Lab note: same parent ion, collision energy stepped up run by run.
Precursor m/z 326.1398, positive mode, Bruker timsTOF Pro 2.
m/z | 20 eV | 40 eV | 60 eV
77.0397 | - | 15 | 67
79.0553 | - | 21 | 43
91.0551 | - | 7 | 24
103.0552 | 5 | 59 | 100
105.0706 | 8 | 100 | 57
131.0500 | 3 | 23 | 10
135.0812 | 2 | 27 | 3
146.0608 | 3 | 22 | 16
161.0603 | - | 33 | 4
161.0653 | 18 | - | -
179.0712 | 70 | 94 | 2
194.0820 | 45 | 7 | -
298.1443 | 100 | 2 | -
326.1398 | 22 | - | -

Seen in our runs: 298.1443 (C18H20NO3+) tops the low-energy scan, 103.0552 (C8H7+) tops the high-energy scan.
Q: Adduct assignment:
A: [M+H]+
Q: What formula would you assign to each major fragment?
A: 298.1443 C18H20NO3+; 194.0820 C10H12NO3+; 179.0712 C10H11O3+; 161.0603 C10H9O2+; 146.0608 C9H8NO+; 135.0812 C9H11O+; 131.0500 C9H7O+; 105.0706 C8H9+
Q: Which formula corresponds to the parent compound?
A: C19H19NO4
Q: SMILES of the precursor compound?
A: COc1cc(C(=O)O)ccc1CCNC(=O)C1Cc2ccccc21
